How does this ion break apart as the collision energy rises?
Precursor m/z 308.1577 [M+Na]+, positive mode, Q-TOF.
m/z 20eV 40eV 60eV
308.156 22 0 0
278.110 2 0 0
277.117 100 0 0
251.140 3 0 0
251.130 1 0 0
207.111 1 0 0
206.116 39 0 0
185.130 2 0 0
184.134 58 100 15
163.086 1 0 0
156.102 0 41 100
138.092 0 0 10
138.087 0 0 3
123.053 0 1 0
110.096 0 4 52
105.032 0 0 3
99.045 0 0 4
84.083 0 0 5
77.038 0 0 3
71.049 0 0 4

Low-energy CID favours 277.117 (C12H18N2NaO4+), whereas high-energy CID favours 156.102 (C8H14NO2+).
formula	C13H23N3O4
smiles	CCOC(=O)C1CCCN(C(C)C(=O)NC(=O)NC)C1
